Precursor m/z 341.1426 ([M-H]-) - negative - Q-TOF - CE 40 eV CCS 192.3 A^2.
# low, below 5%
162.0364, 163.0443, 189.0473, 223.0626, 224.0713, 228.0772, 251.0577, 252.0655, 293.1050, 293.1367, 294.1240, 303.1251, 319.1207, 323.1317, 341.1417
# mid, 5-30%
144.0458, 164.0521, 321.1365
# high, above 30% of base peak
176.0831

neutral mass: 342.1492
precursor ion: C18H18FN4O2-
fragments: 321.1365 C18H17N4O2-; 176.0831 C9H10N3O-; 164.0521 C9H7FNO-; 144.0458 C9H6NO-
neutral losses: FH (hydrogen fluoride) to 321.1365
formula: C18H19FN4O2
rdbe: 11
groups: amide, lactam, benzene ring, pyrazole, aryl fluoride
smiles: C1(c2cc(NC(=O)c3cc4c(cc3F)NC(=O)CC4)n[nH]2)CCCC1
